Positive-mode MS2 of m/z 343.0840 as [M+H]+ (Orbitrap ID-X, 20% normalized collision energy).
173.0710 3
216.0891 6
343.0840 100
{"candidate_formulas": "C18H15ClN2O3 (-1.2 ppm), C17H7FN8 (-3.1 ppm), C14H16FN2O5P (-4.0 ppm), C17H12F2N4S (+4.8 ppm); 48 CHNOPSFCl formulas within 5 ppm", "formula": "C18H15ClN2O3", "smiles": "O=C(COc1ccc(Cl)cc1)NCc1cncc(-c2ccco2)c1"}
